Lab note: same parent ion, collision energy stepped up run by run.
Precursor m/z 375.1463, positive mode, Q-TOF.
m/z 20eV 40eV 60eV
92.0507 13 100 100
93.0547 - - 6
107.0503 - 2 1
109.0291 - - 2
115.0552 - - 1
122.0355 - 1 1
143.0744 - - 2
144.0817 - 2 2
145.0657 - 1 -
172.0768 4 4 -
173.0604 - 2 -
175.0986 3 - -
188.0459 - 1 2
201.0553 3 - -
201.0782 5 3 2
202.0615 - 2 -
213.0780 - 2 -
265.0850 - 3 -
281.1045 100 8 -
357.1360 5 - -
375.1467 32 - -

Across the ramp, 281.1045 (C15H13N4O2+) is the base peak at the low end and 92.0507 (C6H6N+) at the high end.
- Fragmented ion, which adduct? [M+H]+
- Identify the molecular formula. C21H18N4O3
- Deduced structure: O=C(Nc1ccn(Cc2cccnc2)n1)c1occc1COc1ccccc1
